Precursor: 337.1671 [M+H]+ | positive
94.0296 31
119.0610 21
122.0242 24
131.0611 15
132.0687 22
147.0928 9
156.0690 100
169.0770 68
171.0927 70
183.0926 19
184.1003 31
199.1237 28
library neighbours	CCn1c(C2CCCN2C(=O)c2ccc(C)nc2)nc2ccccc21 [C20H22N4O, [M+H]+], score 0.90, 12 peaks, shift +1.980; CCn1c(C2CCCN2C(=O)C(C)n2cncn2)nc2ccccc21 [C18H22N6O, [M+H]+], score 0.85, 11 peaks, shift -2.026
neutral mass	336.1586
candidate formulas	C13H22F2N4O4 (-3.2 ppm), C19H20N4O2 (+3.6 ppm), C14H26FN2O4P (-4.8 ppm), C19H28OS2 (+5.0 ppm), C12H17FN10O (+8.2 ppm); 41 CHNOPSFCl formulas within 10 ppm
formula	C19H20N4O2
smiles	CCn1c(C2CCCN2C(=O)c2cc[nH]c(=O)c2)nc2ccccc21
instrument	Bruker timsTOF Pro 2
collision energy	60 eV
